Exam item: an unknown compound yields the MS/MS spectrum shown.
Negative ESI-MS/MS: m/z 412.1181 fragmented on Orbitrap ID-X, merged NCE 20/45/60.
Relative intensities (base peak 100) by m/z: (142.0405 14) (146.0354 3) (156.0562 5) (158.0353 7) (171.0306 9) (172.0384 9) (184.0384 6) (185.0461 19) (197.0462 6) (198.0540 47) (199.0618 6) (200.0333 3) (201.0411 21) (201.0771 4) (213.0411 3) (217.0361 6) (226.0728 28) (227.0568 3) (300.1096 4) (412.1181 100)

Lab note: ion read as [M-H]-, so M = 412.1181 + 1.0073 = 413.1254 Da.
Accurate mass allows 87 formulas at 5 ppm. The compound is C20H20ClN5O3 (-0.2 ppm, 13 rings plus double bonds).
Product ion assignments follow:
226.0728 C11H8N5O-, loss of C9H11ClO2
217.0361 C9H5N4O3-, loss of C11H14ClN
201.0411 C9H5N4O2-, loss of C11H14ClNO
199.0618 C10H7N4O-, loss of C10H12ClNO2
197.0462 C10H5N4O-, loss of C10H14ClNO2
185.0461 C9H5N4O-, loss of C11H14ClNO2
171.0306 C8H3N4O-, loss of C12H16ClNO2
158.0353 C8H4N3O-, loss of C12H15ClN2O2
142.0405 C8H4N3-, loss of C12H15ClN2O3
Record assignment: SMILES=CC(c1ccccc1Cl)N1CCN(c2cc3nc[nH]c(=O)c3cc2[N+](=O)[O-])CC1; formula=C20H20ClN5O3
